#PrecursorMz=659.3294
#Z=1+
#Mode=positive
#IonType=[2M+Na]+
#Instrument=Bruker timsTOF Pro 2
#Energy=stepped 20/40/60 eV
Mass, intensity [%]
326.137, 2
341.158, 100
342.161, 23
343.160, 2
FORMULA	C16H22N4O3
FRAGMENTS	341.158 C16H22N4NaO3+
